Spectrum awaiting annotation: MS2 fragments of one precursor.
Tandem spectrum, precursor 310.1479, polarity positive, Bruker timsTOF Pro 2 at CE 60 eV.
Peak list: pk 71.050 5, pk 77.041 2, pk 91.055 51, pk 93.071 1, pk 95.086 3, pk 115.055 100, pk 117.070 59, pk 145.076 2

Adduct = [M+H]+
Neutral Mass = 309.1399
Precursor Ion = C16H24NO3S+
Fragments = 117.070 C9H9+, 115.055 C9H7+, 91.055 C7H7+
Diagnostic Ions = 91.055 = benzyl/tropylium
Formula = C16H23NO3S
Rdbe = 6
Groups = sulfonamide, benzene ring
Smiles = CC(NS(=O)(=O)c1ccc2c(c1)CCC2)C1CCCOC1
